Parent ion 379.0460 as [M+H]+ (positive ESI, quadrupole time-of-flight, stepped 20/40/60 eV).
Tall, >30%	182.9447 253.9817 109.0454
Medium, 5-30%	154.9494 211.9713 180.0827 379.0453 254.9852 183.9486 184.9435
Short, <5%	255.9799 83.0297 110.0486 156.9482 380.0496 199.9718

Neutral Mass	378.0379
Precursor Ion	C17H17BrFN2O2+
Diagnostic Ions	109.0454 = fluorobenzyl
Formula	C17H16BrFN2O2
Rdbe	10
Smiles	O=C(CCNC(=O)c1ccc(Br)cc1)NCc1ccc(F)cc1
Name	3-[(4-bromophenyl)formamido]-N-[(4-fluorophenyl)methyl]propanamide
